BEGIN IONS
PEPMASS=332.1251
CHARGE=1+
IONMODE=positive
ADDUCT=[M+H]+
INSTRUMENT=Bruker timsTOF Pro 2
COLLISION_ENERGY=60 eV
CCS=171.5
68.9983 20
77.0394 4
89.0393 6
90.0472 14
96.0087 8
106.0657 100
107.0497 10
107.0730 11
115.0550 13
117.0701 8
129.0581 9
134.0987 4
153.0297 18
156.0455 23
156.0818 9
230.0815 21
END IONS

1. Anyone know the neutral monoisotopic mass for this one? 331.1168
2. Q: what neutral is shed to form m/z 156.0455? C6H12N2O4
3. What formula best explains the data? C16H17N3O5
4. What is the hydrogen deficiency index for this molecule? 10
5. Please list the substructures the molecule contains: carboxylic acid, amide, benzene ring, pyrimidine
6. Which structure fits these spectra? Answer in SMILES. CC(Cc1ccc(NC(=O)c2c[nH]c(=O)n(C)c2=O)cc1)C(=O)O
7. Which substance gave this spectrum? 2-methyl-3-[4-(3-methyl-2,4-dioxo-1,2,3,4-tetrahydropyrimidine-5-amido)phenyl]propanoic acid
